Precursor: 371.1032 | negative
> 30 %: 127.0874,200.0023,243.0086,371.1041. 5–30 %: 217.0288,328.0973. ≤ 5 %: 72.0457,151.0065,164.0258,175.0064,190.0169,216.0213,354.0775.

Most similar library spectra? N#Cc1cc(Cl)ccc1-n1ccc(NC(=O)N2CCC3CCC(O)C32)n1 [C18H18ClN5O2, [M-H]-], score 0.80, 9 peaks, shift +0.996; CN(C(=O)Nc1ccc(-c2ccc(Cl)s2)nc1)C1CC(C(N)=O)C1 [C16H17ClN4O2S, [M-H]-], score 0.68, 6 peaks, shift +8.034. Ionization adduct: [M-H]-. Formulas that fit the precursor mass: C17H17ClN6O2 (+0.9 ppm), C23H17FN2S (+2.2 ppm), C15H13F5N6 (-4.6 ppm), C23H12N6 (-5.0 ppm), C17H22FO6P (-8.9 ppm); 130 CHNOPSFCl formulas within 10 ppm. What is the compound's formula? C17H17ClN6O2. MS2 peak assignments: 243.0086 C11H4ClN4O-, 200.0023 C10H3ClN3-, 127.0874 C6H11N2O-. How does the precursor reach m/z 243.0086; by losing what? C6H12N2O. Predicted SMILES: CN(C(=O)Nc1ccn(-c2ccc(Cl)cc2C#N)n1)C1CC(C(N)=O)C1. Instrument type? Bruker timsTOF Pro 2. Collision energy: 20/40/60 eV combined. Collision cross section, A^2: 191.1.
